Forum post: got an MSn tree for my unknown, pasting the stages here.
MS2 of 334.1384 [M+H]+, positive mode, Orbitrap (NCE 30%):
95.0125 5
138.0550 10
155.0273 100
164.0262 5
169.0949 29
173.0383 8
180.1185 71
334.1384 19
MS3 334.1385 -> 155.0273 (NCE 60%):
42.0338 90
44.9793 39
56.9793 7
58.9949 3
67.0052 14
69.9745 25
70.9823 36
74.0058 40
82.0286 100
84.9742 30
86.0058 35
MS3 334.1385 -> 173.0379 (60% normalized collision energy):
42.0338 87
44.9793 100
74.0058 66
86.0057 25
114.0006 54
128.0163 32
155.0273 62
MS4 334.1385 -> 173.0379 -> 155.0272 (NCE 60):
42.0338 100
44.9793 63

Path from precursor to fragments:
C17H21FN3OS+ -(C11H14FN)-> C6H7N2OS+
Question: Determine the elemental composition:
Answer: C17H20FN3OS
Question: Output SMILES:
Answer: CNc1snc(C)c1C(=O)N1CCC(Cc2ccc(F)cc2)C1
